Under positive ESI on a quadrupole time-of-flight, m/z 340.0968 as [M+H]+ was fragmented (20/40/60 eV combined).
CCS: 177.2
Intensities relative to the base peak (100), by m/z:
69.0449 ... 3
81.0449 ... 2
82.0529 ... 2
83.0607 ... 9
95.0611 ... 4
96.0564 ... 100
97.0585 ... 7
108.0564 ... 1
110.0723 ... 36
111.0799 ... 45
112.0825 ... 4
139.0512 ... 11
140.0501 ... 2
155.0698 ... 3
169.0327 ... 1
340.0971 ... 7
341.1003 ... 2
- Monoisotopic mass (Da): 339.0889
- formula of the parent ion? C14H18N3O5S+
- Which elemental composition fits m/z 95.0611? C5H7N2+
- Identify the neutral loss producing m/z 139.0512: C8H11NO3S
- Formula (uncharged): C14H17N3O5S
- Rings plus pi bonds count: 8
- Detected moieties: carboxylic acid, methoxy, sulfonamide, benzene ring, pyrazole
- Write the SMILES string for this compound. COc1ccc(C)cc1S(=O)(=O)NC(C(=O)O)c1ccnn1C
- What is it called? 2-(2-methoxy-5-methylbenzenesulfonamido)-2-(1-methyl-1H-pyrazol-5-yl)acetic acid
